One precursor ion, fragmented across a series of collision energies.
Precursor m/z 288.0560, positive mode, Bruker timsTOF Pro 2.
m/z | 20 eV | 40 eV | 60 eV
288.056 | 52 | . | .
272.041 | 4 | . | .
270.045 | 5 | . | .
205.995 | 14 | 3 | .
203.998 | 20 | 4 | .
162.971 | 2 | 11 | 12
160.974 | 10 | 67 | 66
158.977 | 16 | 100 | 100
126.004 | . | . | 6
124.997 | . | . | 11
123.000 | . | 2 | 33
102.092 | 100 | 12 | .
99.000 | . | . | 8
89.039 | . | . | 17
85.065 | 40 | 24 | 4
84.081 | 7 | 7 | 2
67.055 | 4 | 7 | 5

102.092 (C5H12NO+) dominates at low energy and 158.977 (C7H5Cl2+) at high energy.
Q: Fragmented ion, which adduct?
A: [M+H]+
Q: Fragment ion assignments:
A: 203.998 C8H8Cl2NO+; 158.977 C7H5Cl2+; 123.000 C7H4Cl+; 102.092 C5H12NO+; 89.039 C7H5+; 85.065 C5H9O+
Q: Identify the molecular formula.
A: C13H15Cl2NO2
Q: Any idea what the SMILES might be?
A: O=C(Cc1ccc(Cl)cc1Cl)NCC1CCCO1
